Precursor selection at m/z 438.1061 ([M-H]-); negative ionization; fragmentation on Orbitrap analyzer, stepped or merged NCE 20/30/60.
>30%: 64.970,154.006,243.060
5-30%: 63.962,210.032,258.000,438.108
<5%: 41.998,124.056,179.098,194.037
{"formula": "C20H23ClFN3O3S", "smiles": "c1cc(N2CCN(S(=O)(=O)CCCNC(=O)c3ccc(Cl)cc3)CC2)ccc1F"}
